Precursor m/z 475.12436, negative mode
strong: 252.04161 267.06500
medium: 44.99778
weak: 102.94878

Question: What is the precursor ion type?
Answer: [M+HCOO]-
Question: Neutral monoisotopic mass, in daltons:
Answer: 430.1264
Question: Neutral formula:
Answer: C22H22O9
Question: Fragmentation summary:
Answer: 267.06500 C16H11O4-, 252.04161 C15H8O4-, 44.99778 CHO2-
Question: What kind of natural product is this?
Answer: Shikimates and Phenylpropanoids / Isoflavonoids / Isoflavones
Question: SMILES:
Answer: c1cc(OC)ccc1-c1coc2cc(OC3OC(CO)C(O)C(O)C3O)ccc2c1=O
Question: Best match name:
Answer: Ononin
Question: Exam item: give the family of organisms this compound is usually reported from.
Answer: Fabaceae
Question: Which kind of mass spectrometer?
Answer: Orbitrap ID-X
Question: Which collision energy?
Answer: NCE 60%
